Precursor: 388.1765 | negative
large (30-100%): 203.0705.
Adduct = [M-H]-
Formula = C21H27NO6
Fragments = 203.0705 C12H11O3-
Class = Organic acids and derivatives / Carboxylic acids and derivatives
Smiles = CCc1cc(=O)oc2c(C)c(OC(C)C(=O)NC(CC(C)C)C(=O)O)ccc12
Name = EiM07-16861
Instrument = Orbitrap ID-X
Collision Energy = NCE 30
